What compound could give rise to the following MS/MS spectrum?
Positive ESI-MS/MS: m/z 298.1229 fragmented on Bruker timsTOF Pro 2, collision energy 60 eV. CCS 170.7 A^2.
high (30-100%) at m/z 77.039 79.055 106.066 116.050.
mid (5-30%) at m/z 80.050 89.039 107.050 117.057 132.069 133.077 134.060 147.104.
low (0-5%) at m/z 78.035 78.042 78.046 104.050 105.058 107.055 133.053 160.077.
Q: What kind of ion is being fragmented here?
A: [M+H]+
Q: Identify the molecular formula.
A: C13H19N3O3S
Q: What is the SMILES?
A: CC(C)(C)C(=O)Nc1ccc2c(c1)N(S(N)(=O)=O)CC2
